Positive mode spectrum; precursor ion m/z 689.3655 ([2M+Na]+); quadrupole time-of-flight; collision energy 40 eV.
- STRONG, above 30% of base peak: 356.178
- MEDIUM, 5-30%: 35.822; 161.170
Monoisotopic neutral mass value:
333.1875
Suggest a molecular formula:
C18H27N3OS
